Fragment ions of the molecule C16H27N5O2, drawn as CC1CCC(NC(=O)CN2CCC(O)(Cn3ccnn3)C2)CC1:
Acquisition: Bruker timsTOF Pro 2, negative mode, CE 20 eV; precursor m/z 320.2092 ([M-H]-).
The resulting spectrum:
[mz: 237.1620 | i: 100 | ion: C13H21N2O2- / mz: 154.1237 | i: 86 | ion: C9H16NO- / mz: 68.0257 | i: 45 | ion: C2H2N3- / mz: 82.0300 | i: 42 | ion: C4H4NO- / mz: 320.2094 | i: 38 | ion: C16H26N5O2-]
